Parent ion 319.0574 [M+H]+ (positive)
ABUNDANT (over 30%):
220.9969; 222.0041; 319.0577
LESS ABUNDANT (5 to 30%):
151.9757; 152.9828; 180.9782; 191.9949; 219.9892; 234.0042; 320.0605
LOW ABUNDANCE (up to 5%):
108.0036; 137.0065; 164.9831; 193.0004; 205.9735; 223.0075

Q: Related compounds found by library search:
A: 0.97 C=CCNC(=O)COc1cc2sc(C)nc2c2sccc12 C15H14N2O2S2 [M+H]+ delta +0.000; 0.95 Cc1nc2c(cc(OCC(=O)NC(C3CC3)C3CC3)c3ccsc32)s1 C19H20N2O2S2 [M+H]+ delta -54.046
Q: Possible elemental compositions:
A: C15H14N2O2S2 (+1.4 ppm), C14H16ClFO3S (+2.7 ppm), C8H14F3N4O2PS (-8.2 ppm); 87 CHNOPSFCl formulas within 10 ppm
Q: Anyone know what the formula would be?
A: C15H14N2O2S2
Q: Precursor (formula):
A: C15H15N2O2S2+
Q: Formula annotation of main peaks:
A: 234.0042 C11H8NOS2+; 222.0041 C10H8NOS2+; 220.9969 C10H7NOS2+; 219.9892 C10H6NOS2+; 191.9949 C9H6NS2+
Q: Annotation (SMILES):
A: Cc1nc2c(cc(OCC(=O)NC3CC3)c3ccsc32)s1
Q: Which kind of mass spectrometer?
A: Bruker timsTOF Pro 2
Q: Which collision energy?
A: 20/40/60 eV combined
Q: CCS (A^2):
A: 176.6
